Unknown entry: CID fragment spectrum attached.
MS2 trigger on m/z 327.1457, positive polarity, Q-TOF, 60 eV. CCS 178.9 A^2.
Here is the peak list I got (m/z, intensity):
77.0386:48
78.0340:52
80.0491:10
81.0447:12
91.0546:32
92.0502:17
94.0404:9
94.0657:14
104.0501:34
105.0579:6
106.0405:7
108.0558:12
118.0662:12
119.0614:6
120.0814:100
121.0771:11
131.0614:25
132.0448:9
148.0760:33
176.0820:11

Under [M+H]+, neutral M equals 327.1457 - 1.0073 = 326.1384 Da.
46 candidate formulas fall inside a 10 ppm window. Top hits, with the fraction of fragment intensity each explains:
C10H18N10OS -0.5 ppm, 100%
C17H18N4O3 +1.6 ppm, 100%
C15H15FN8 -6.0 ppm, 100%
C17H18N4O3 and C15H15FN8 explain the fragments about equally well. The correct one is C17H18N4O3 (+1.6 ppm, RDBE 11).
Explaining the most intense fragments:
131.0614 C8H7N2+, loss of C9H12N2O3
120.0814 C8H10N+, loss of C9H9N3O3
104.0501 C7H6N+, loss of C10H13N3O3
94.0657 C6H8N+, loss of C11H11N3O3
92.0502 C6H6N+, loss of C11H13N3O3
91.0546 C7H7+, loss of C10H12N4O3; benzyl/tropylium
77.0386 C6H5+, loss of C11H14N4O3; phenyl
Suggested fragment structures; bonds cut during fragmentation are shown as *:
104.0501 *Cc1ccccc1N*
94.0657 *Nc1ccccc1*
92.0502 *Nc1ccccc1*
91.0546 *Cc1ccccc1*
Our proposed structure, O=C(O)Cc1ccccc1NC(=O)c1ccc(N2CCCC2)nn1, matches the formula C17H18N4O3.
